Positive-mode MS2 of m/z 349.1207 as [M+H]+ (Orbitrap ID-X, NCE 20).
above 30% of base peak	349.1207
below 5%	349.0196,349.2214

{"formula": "C18H13FN6O", "precursor_ion": "C18H14FN6O+"}
